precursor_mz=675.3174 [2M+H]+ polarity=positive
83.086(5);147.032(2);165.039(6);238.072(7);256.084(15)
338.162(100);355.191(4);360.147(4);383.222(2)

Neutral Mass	337.1539
Formula	C18H19N5O2
Fragments	338.162 C18H20N5O2+, 256.084 C12H10N5O2+, 238.072 C12H8N5O+
Name	N-[4-(cyclohexyloxy)phenyl]-[1,2,4]triazolo[1,5-a]pyrimidine-2-carboxamide
Smiles	O=C(Nc1ccc(OC2CCCCC2)cc1)c1nc2ncccn2n1
Instrument	Bruker timsTOF Pro 2
Collision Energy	stepped 20/40/60 eV
Ccs	265.6
